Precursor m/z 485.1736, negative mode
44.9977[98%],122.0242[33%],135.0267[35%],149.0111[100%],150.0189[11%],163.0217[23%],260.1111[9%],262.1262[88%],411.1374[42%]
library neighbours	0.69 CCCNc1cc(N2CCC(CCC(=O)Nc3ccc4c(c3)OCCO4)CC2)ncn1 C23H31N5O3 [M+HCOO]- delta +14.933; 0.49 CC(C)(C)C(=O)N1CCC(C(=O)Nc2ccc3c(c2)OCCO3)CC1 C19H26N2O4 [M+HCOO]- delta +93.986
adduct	[M+HCOO]-
candidate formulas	C15H27F3N8S2 (+0.4 ppm), C20H32F3O3PS (-1.8 ppm), C16H26F6N2O5 (+1.8 ppm), C23H30ClFO5 (-2.7 ppm), C24H28N2O4S (-3.6 ppm); 102 CHNOPSFCl formulas within 5 ppm
formula	C24H28N2O4S
smiles	CC1CCN(C(=O)c2cc3c(s2)CCC(C(=O)Nc2ccc4c(c2)OCCO4)C3)CC1
instrument	Orbitrap ID-X
collision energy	60% (normalized)
